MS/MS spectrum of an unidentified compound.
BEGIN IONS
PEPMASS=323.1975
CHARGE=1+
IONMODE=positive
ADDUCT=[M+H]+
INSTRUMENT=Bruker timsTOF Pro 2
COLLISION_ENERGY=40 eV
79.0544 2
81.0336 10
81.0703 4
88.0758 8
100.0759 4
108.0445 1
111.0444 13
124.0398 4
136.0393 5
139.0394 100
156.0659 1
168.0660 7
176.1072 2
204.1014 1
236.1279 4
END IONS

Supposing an [M+H]+ ion, M works out to 323.1975 - 1.0073 = 322.1902 Da.
24 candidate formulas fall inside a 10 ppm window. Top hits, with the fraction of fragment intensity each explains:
C17H26N2O4 +3.0 ppm, 99%
C15H28F2N2OS +3.7 ppm, 84%
C12H27ClN6O2 +5.7 ppm, 77%
Annotation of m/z 111.0444 as C6H7O2+ requires C17H26N2O4; C15H28F2N2OS cannot supply it.
The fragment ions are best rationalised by C17H26N2O4 (delta +3.0 ppm, RDBE 6).
My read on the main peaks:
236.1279 C13H18NO3+, loss of morpholine (C4H9NO)
168.0660 C8H10NO3+, loss of C9H17NO
139.0394 C7H7O3+, loss of C10H20N2O
136.0393 C7H6NO2+, loss of C10H21NO2
111.0444 C6H7O2+, loss of C11H20N2O2
88.0758 C4H10NO+, loss of C13H17NO3
81.0336 C5H5O+, loss of C12H22N2O3
Candidate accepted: COCc1ccc(C(=O)N2CCC(C)(N3CCOCC3)CC2)o1, C17H26N2O4.
